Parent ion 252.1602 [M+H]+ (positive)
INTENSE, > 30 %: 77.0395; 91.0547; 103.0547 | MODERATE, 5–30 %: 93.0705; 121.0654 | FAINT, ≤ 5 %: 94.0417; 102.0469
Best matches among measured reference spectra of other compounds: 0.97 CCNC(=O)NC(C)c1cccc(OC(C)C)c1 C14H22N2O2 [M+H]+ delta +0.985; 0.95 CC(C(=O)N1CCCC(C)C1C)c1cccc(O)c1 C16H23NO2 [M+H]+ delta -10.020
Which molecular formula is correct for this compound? C14H21NO3
Are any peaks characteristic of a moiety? 91.0547 = benzyl/tropylium, 77.0395 = phenyl
Give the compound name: 4-{ethyl[1-(3-hydroxyphenyl)ethyl]amino}butanoic acid
Putative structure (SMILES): CCN(CCCC(=O)O)C(C)c1cccc(O)c1
Which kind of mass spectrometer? Bruker timsTOF Pro 2
Energy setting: 60 eV
CCS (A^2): 155.0
